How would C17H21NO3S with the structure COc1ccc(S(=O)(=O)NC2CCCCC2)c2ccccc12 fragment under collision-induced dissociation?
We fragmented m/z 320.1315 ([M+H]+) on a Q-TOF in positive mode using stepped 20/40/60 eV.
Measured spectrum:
M/Z|I(rel)|annotation
157.0654|100|C11H9O+
221.0277|94|C11H9O3S+
173.0604|82|
127.0547|38|C10H7+
114.0467|29|C9H6+
142.0419|28|C10H6O+
145.0653|24|C10H9O+
130.0419|8|
223.0256|7|
238.0546|4|C11H12NO3S+
91.0545|3|
117.0704|3|C9H9+
102.0460|2|
Ion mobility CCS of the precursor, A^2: 171.6
